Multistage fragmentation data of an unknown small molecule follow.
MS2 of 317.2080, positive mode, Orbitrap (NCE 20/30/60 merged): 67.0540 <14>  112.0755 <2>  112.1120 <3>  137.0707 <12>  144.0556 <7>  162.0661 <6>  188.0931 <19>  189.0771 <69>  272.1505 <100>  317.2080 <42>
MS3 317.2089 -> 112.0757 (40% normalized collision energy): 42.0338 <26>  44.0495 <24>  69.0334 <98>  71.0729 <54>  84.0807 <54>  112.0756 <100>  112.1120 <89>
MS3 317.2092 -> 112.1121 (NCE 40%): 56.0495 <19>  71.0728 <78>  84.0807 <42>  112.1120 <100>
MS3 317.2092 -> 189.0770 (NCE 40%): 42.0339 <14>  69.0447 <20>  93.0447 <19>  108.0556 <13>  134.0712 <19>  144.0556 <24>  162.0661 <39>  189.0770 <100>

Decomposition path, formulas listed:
C16H25N6O+ -(C10H15N5)-> C6H10NO+
C16H25N6O+ -(C9H11N5O)-> C7H14N+
C16H25N6O+ -(C7H16N2)-> C9H9N4O+
Adduct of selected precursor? [M+H]+. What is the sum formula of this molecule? C16H24N6O. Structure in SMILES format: C(=O)(NC1CCCC1N(C)C)c1c(C)nn(C)c1-n1cccn1.
